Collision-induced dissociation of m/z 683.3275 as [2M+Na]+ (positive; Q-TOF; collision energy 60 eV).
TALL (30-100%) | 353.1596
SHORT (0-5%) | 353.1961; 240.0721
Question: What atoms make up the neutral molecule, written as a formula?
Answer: C17H22N4O3
Question: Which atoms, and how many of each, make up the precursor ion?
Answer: C34H44N8NaO6+
